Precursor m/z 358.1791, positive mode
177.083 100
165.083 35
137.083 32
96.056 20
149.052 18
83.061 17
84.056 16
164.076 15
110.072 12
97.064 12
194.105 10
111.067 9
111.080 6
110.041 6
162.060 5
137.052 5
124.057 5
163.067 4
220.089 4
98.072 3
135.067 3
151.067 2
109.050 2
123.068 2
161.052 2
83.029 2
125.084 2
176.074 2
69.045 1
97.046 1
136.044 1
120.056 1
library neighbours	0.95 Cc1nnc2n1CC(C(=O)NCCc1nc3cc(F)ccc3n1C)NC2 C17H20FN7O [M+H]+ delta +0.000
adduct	[M+H]+
neutral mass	357.1713
formula	C17H20FN7O
groups	amide; secondary amine; benzene ring; imidazole; aryl fluoride
smiles	Cc1nnc2n1CC(C(=O)NCCc1nc3ccc(F)cc3n1C)NC2
instrument	Bruker timsTOF Pro 2
collision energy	60 eV
ccs	175.8
